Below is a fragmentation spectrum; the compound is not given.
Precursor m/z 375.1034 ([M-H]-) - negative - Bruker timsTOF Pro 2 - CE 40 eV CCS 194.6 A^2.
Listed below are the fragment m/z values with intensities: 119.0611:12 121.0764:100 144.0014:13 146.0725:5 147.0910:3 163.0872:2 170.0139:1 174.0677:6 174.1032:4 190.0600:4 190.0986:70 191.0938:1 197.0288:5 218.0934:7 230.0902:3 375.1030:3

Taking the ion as [M-H]-, the neutral mass is 375.1034 + 1.0073 = 376.1107 Da.
formula_candidates=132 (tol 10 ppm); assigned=C18H18ClFN4O2; error=+1.2 ppm; rdbe=11
Fragments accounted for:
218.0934 C11H12N3O2-, loss of C7H5ClFN
190.0986 C10H12N3O-, loss of C8H5ClFNO
144.0014 C6H4ClFN-, loss of C12H13N3O2
121.0764 C7H9N2-, loss of C11H8ClFN2O2
119.0611 C7H7N2-, loss of C11H10ClFN2O2
Which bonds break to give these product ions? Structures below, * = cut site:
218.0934 *CC(NC(=O)c1cnn2c1CCCC2)C(*)=O
190.0986 *CC(*)NC(=O)c1cnn2c1CCCC2
144.0014 *N(*)c1ccc(F)c(Cl)c1
121.0764 *c1cnn2c1CCCC2
So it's O=C1C(NC(=O)c2cnn3c2CCCC3)CCN1c1ccc(F)c(Cl)c1, which fits C18H18ClFN4O2.
